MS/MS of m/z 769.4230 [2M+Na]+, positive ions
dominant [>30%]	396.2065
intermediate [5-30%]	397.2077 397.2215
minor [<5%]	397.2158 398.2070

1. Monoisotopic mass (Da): 373.2166
2. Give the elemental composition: C21H28FN3O2
3. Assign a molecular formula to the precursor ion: C42H56F2N6NaO4+
4. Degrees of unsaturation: 9
5. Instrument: Bruker timsTOF Pro 2
6. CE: 40 eV
7. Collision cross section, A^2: 263.7
